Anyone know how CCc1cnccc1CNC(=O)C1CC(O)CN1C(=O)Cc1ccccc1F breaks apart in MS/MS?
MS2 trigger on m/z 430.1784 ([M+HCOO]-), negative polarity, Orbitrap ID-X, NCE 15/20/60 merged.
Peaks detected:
faint (<5%): 127.0507, 82.0293
moderate (5-30%): 274.1192, 246.1241, 191.1184, 111.0559, 72.0450, 44.9977, 41.9981
intense (>30%): 384.1728, 248.1398, 129.0664
